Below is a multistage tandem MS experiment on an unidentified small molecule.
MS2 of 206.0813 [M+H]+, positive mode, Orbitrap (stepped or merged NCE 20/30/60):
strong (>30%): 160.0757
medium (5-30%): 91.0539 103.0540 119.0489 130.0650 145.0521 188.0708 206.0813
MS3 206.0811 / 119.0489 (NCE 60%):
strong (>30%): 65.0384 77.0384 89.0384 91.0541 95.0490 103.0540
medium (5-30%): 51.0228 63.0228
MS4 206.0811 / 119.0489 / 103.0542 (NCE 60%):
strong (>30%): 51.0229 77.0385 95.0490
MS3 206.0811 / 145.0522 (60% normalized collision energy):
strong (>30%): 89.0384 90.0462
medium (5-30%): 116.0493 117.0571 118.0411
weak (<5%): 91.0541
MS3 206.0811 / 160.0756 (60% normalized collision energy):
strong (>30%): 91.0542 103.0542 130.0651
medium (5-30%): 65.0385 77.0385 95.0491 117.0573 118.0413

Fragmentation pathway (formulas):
C11H12NO3+, minus C3H5NO2 gives C8H7O+, minus O gives C8H7+
C11H12NO3+, minus C2H5O2 gives C9H7NO+
C11H12NO3+, minus CH2O2 gives C10H10NO+
1. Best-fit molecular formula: C11H11NO3
2. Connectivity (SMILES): O=C(O)CN1CCc2ccccc2C1=O
